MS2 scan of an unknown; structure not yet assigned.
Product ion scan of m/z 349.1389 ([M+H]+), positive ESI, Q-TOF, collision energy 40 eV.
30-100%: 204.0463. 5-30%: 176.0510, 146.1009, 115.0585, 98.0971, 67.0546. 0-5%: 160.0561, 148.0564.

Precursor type [M+H]+; M(neutral) = 349.1389 - 1.0073 = 348.1316 Da.
Accurate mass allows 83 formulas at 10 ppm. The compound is C18H21FN2O2S (+2.4 ppm, 9 rings plus double bonds).
Top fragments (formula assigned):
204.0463 C11H7FNO2+, loss of C7H15NS
176.0510 C10H7FNO+, loss of C8H15NOS
148.0564 C9H7FN+, loss of C9H15NO2S
146.1009 C7H16NS+, loss of C11H6FNO2
115.0585 C6H11S+, loss of C12H11FN2O2
98.0971 C6H12N+, loss of C12H10FNO2S
67.0546 C5H7+, loss of C13H15FN2O2S
Putative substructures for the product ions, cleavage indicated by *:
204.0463 *C(=O)c1c[nH]c2c(C)cc(F)cc2c1=O
176.0510 *c1c[nH]c2c(C)cc(F)cc2c1=O
146.1009 *N(C)C1CCCC1SC
115.0585 *C1CCCC1SC
Match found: C18H21FN2O2S / C(=O)(c1c[nH]c2c(C)cc(F)cc2c1=O)N(C)C1CCCC1SC
